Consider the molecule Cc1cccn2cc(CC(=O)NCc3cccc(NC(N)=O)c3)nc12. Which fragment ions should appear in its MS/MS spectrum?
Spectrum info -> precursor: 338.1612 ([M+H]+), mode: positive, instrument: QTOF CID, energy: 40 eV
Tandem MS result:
| m/z | rel. int. | ion |
|---|---|---|
| 106.066 | 8 | C7H8N+ |
| 119.060 | 5 | C7H7N2+ |
| 132.045 | 64 | C8H6NO+ |
| 145.077 | 100 | C9H9N2+ |
| 149.071 | 33 | C8H9N2O+ |
| 173.071 | 27 | C10H9N2O+ |
| 250.134 | 3 | C16H16N3+ |
| 276.113 | 11 | C17H14N3O+ |
| 321.135 | 5 | C18H17N4O2+ |
